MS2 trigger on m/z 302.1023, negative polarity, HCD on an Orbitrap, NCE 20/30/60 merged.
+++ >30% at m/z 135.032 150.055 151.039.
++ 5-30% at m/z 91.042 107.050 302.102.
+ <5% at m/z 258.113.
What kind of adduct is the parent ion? [M-H]-. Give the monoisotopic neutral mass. 303.1107. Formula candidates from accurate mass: C9H20ClF2N5S (-0.1 ppm), C7H16F3N7OS (+2.2 ppm), C9H22FN3O3S2 (+3.0 ppm), C16H17NO5 (-3.6 ppm), C10H22ClNO7 (+3.6 ppm); 17 CHNOPSFCl formulas within 5 ppm. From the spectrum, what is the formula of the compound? C16H17NO5. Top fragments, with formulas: 151.039 C8H7O3-; 150.055 C8H8NO2-; 135.032 C7H5NO2-; 107.050 C7H7O-; 91.042 C6H5N-. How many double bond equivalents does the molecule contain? 9. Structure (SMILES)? C(=O)(OC)c1ccc(NC(=O)C2CC=CCC2C(=O)O)cc1.
